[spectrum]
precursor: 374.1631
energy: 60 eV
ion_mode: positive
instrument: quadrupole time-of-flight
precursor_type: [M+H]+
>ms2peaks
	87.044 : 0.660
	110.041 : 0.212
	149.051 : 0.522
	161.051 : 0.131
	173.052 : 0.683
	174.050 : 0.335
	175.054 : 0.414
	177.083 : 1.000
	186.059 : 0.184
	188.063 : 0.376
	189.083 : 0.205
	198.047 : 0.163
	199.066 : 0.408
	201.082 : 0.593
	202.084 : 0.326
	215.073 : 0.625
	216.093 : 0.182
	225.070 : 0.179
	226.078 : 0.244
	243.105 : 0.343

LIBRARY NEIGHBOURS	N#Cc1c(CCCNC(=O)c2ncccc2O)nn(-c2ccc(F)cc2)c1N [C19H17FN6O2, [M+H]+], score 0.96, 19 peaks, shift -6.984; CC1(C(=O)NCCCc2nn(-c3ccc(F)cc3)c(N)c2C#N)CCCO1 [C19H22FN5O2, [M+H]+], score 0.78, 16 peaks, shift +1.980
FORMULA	C18H20FN5O3
GROUPS	amide; nitrile; benzene ring; pyrazole; aryl fluoride
SMILES	N#Cc1c(CCCNC(=O)C2COCCO2)nn(-c2ccc(F)cc2)c1N
